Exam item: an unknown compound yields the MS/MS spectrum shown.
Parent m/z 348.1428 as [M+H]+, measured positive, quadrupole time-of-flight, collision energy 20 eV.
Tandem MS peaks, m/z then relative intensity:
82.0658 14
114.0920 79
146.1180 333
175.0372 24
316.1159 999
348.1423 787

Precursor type [M+H]+; M(neutral) = 348.1428 - 1.0073 = 347.1355 Da.
formula_candidates=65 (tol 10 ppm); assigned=C16H20F3NO4; error=+3.1 ppm; rdbe=6
Candidate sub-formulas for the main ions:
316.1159 C15H17F3NO3+, loss of methanol (CH4O)
146.1180 C7H16NO2+, loss of C9H5F3O2
114.0920 C6H12NO+, loss of C10H9F3O3
Substructure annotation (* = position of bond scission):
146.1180 *N1CC(OC)CC1COC
Everything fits COCC1CC(OC)CN1C(=O)Cc1ccc(OC(F)(F)F)cc1, a C16H20F3NO4 molecule.
